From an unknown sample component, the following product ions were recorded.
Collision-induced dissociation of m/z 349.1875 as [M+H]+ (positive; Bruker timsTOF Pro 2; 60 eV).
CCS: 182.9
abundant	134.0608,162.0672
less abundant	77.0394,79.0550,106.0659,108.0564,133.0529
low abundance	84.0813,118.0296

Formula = C17H24N4O4
Smiles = COCC1CN(C(=O)Cc2c(C)[nH]c3ccnn3c2=O)CC(C)(C)O1
